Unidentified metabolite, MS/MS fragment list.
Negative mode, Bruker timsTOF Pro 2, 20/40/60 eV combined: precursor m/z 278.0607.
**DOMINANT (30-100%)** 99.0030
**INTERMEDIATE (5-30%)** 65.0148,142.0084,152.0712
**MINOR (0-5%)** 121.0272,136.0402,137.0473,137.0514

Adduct [M-H]- -> M = 278.0607 + 1.0073 = 279.0680 Da
Taking C12H13N3O3S from the 41 candidates at 10 ppm (+0.8 ppm error, RDBE 8).
Top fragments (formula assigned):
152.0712 C8H10NO2-, loss of C4H2N2OS
142.0084 C4H4N3OS-, loss of C8H8O2
137.0473 C7H7NO2-, loss of C5H5N2OS
99.0030 C3H3N2S-, loss of C9H9NO3
With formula C12H13N3O3S, the structure that explains the spectrum is c1cc(O)c(OC)cc1CNC(=O)Nc1nccs1.
